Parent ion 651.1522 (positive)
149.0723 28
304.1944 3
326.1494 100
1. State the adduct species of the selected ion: [2M+H]+
2. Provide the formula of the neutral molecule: C13H15N3O5S
3. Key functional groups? carboxylic acid, methoxy, sulfonamide, benzene ring, pyrazole
4. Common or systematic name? 2-{4-methoxy-3-[(1-methyl-1H-pyrazol-4-yl)sulfamoyl]phenyl}acetic acid
5. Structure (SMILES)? COc1ccc(CC(=O)O)cc1S(=O)(=O)Nc1cnn(C)c1
6. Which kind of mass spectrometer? Bruker timsTOF Pro 2
7. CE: 20/40/60 eV combined
8. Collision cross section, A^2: 247.6
